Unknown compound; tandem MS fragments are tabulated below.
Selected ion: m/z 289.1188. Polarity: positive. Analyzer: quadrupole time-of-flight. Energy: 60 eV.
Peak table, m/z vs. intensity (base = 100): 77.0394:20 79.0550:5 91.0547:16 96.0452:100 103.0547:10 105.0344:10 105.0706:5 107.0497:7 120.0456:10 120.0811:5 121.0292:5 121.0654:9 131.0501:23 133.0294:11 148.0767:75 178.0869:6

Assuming [M+H]+, what neutral mass results? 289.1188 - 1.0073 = 288.1115 Da.
Mass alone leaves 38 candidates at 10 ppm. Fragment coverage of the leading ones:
C15H16N2O4 +1.8 ppm, 100%
C9H17N6O3P +5.4 ppm, 100%
C13H13FN6O -6.8 ppm, 95%
C8H13FN8O3 +7.1 ppm, 100%
Rather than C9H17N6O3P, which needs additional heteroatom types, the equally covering C15H16N2O4 is selected (+1.8 ppm, RDBE 9).
Fragment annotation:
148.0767 C9H10NO+, loss of C6H7NO3
133.0294 C8H5O2+, loss of C7H12N2O2
131.0501 C9H7O+, loss of C6H10N2O3
103.0547 C8H7+, loss of C7H10N2O4
96.0452 C5H6NO+, loss of C10H11NO3
91.0547 C7H7+, loss of C8H10N2O4; benzyl/tropylium
77.0394 C6H5+, loss of C9H12N2O4; phenyl
Pieces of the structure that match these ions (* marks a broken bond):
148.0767 *C1c2ccccc2OCCN1*
133.0294 *c1ccccc1C(*)C(=O)O
96.0452 *Cc1ncc(C)o1
77.0394 *c1ccccc1*
All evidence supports C15H16N2O4 with the connectivity c1ccc2c(c1)C(C(=O)O)N(Cc1ncc(C)o1)CCO2.
